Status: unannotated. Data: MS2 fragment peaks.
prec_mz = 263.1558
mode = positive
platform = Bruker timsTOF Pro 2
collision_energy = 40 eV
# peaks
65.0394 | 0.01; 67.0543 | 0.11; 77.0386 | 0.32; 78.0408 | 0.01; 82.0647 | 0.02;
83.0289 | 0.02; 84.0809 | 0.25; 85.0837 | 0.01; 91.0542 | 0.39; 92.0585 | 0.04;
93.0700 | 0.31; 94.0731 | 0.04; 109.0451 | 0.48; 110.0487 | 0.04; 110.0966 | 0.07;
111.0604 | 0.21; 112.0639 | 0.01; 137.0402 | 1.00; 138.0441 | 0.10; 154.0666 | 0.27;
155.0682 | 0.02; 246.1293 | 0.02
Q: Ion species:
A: [M+H]+
Q: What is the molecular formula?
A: C15H19FN2O
Q: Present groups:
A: amide, secondary amine, benzene ring, piperidine, pyrrolidine, aryl fluoride
Q: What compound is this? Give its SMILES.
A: C12CCC(CC(NC(=O)c3cc(F)ccc3C)C1)N2
